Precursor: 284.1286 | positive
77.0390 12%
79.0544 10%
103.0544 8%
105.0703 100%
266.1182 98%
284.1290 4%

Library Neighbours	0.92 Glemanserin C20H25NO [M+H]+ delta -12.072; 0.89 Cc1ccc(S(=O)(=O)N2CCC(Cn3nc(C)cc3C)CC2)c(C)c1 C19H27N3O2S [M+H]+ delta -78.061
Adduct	[M+H]+
Candidate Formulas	C17H17NO3 (+1.7 ppm), C7H15F2N7O3 (+3.1 ppm), C12H18ClN5O (+4.7 ppm), C15H14FN5 (-7.1 ppm), C12H23F2NS2 (-9.4 ppm); 24 CHNOPSFCl formulas within 10 ppm
Formula	C17H17NO3
Smiles	Cc1cccc(COC(=O)c2cc3c([nH]c2=O)CCC3)c1
Instrument	Bruker timsTOF Pro 2
Collision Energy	stepped 20/40/60 eV
Ccs	164.6
